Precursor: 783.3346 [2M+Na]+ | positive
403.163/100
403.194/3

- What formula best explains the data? C22H24N2O4
- Write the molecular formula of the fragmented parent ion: C44H48N4NaO8+
- Identify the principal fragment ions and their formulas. 403.163 C22H24N2NaO4+
- Which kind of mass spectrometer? Bruker timsTOF Pro 2
- Collision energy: 20 eV
- Collision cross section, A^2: 268.2
